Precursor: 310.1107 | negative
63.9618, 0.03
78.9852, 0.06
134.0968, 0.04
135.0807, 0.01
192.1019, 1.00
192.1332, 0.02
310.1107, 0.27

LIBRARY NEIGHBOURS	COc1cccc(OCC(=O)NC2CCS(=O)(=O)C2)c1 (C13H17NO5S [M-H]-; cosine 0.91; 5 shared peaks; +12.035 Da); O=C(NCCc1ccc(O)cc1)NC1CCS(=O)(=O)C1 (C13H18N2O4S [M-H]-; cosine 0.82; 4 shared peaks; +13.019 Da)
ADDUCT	[M-H]-
FORMULA	C15H21NO4S
FRAGMENTS	192.1019 C11H14NO2-, 134.0968 C9H12N-, 78.9852 CH3O2S-, 63.9618 O2S-
RDBE	6
SMILES	CC(C)c1ccc(OCC(=O)NC2CCS(=O)(=O)C2)cc1
INSTRUMENT	Orbitrap ID-X
COLLISION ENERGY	NCE 20
